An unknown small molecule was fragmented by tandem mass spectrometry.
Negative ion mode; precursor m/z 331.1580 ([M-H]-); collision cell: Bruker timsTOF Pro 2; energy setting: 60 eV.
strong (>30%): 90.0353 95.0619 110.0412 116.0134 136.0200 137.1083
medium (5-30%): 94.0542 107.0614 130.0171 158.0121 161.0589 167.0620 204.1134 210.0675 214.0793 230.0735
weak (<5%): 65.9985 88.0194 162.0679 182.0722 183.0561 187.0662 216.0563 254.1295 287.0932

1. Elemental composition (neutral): C17H21FN4O2
2. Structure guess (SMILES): CCCn1nc(C)c(C(=O)Nc2ccc(F)c(C(=O)NC)c2)c1C
